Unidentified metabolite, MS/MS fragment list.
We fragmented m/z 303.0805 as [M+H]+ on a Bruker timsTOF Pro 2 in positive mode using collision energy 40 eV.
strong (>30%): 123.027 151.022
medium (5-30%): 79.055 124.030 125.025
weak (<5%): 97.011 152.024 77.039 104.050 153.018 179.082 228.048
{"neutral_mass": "302.0725", "precursor_ion": "C15H15N2O3S+", "fragments": "151.022 C8H7OS+, 123.027 C7H7S+, 97.011 C5H5S+", "diagnostic_ions": "77.039 = phenyl", "formula": "C15H14N2O3S", "rdbe": "10", "groups": "amide; nitro; benzene ring; thiophene", "name": "3-cyclopropyl-N-(4-methyl-3-nitrophenyl)thiophene-2-carboxamide", "smiles": "Cc1ccc(NC(=O)c2sccc2C2CC2)cc1[N+](=O)[O-]"}
